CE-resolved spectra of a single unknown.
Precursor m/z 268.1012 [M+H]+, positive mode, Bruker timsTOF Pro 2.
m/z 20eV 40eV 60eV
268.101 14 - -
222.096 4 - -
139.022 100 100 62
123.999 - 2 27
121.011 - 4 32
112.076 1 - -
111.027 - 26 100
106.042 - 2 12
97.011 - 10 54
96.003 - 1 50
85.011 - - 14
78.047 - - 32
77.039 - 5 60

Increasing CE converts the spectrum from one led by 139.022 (C7H7OS+) to one led by 111.027 (C6H7S+).
Fragments: 139.022 C7H7OS+; 123.999 C6H4OS+; 121.011 C7H5S+; 111.027 C6H7S+; 97.011 C5H5S+; 96.003 C5H4S+; 85.011 C4H5S+; 78.047 C6H6+
Formula: C13H17NO3S
Smiles: CCc1ccsc1C(=O)N1CCC(C)(C(=O)O)C1
